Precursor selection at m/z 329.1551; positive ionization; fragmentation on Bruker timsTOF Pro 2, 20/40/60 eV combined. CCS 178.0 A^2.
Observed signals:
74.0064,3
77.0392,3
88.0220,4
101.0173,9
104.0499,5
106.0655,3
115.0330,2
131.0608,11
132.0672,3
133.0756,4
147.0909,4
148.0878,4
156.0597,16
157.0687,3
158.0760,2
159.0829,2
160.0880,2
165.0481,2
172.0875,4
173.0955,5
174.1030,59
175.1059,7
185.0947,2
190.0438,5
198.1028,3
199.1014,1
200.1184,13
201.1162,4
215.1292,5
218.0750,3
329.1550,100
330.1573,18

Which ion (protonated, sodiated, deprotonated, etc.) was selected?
[M+H]+
Formula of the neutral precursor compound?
C16H20N6S
SMILES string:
CCc1nsc(N2CCN(c3nc(C)cc(C)c3C#N)CC2)n1
